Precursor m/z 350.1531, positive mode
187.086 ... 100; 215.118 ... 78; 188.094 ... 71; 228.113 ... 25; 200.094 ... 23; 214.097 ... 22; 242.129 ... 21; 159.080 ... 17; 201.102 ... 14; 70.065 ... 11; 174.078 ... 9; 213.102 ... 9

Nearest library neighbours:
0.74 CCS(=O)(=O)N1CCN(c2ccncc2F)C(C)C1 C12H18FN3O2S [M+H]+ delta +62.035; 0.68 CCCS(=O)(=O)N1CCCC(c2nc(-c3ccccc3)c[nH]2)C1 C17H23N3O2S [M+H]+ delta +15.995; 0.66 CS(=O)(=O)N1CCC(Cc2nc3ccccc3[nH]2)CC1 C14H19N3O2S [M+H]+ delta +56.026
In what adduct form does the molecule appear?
[M+H]+
neutral_monoisotopic_mass:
349.1460
Composition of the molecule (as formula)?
C17H23N3O3S
Report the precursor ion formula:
C17H24N3O3S+
Identify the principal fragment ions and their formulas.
228.113 C13H14N3O+; 215.118 C13H15N2O+; 200.094 C12H12N2O+; 188.094 C11H12N2O+; 187.086 C11H11N2O+
Q: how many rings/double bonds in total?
8
Which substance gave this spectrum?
2-(3-METHOXYPHENYL)-5-(PROPANE-1-SULFONYL)-4H,5H,6H,7H,8H-PYRAZOLO[1,5-A][1,4]DIAZEPINE
Molecular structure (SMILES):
CCCS(=O)(=O)N1CCCn2nc(-c3cccc(OC)c3)cc2C1
MS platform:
Orbitrap ID-X
Energy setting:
60% (normalized)
